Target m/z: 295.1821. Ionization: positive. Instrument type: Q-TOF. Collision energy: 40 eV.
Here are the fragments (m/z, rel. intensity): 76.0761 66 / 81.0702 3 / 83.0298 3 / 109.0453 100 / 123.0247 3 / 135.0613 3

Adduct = [M+H]+
Neutral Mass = 294.1744
Formula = C16H23FN2O2
Diagnostic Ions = 109.0453 = fluorobenzyl
Smiles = N(C(=O)NCC1(c2ccc(F)cc2)CCCC1)C(C)CO
